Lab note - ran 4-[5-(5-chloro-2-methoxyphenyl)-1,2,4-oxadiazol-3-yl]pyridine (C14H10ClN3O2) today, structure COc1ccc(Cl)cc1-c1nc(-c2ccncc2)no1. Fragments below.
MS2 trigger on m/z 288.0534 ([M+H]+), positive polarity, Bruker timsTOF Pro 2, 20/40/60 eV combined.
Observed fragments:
m/e,RelativeIntensity,ion
79.042,9,C5H5N+
105.045,13,
121.040,95,
245.036,4,
273.031,16,C13H8ClN3O2+
288.054,100,C14H11ClN3O2+
